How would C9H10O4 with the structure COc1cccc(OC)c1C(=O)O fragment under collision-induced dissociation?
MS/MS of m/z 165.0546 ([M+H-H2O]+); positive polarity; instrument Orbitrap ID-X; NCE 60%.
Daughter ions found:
strong (>30%): 107.013 [C6H3O2+]
medium (5-30%): 79.018 92.025 [C6H4O+] 95.049 [C6H7O+] 122.036 [C7H6O2+] 125.023 [C6H5O3+]
weak (<5%): 51.023 55.018 75.023 [C6H3+] 77.038 [C6H5+]
